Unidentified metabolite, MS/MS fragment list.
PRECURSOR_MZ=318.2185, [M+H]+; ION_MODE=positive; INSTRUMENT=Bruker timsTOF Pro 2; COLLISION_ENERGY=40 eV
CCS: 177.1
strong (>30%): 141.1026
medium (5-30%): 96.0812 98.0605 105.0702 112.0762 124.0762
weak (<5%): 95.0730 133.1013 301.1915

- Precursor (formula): C18H28N3O2+
- Give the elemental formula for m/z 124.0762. C7H10NO+
- For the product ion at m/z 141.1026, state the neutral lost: C11H15NO
- Which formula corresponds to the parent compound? C18H27N3O2
- RDBE: 7
- What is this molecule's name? 1-({[1-(2-methylphenyl)propan-2-yl]carbamoyl}methyl)piperidine-4-carboxamide
- Output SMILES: c1cccc(CC(C)NC(=O)CN2CCC(C(N)=O)CC2)c1C
